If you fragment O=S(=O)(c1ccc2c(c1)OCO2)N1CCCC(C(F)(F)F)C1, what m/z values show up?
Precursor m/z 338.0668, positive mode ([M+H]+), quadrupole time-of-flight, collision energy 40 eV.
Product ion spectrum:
   Ion m/z norm. int.
---------------------
   184.991        8.7
   152.069        7.0
   137.024       23.6
   121.029      100.0
    65.040        2.3
Ion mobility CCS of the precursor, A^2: 162.6
